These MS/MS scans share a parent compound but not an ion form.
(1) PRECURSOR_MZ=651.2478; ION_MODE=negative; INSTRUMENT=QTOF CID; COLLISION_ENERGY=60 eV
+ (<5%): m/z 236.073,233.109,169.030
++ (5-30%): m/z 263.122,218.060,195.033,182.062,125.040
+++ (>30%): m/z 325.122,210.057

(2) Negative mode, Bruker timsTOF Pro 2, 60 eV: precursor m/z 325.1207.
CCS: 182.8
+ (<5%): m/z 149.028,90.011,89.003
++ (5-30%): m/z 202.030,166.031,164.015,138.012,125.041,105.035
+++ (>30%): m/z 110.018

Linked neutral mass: 326.1275 from 651.2478 as [2M-H]-; 326.1280 from 325.1207 as [M-H]-
{"formula": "C15H19FN2O5", "fragments": "from the [M-H]- precursor, 166.031 C8H5FNO2-; 138.012 C7H3FO2-; 125.041 C7H6FO-; 110.018 C6H3FO-; 105.035 C7H5O-", "smiles": "COc1ccc(C(=O)N2CC(O)C(N(C)CC(=O)O)C2)cc1F"}
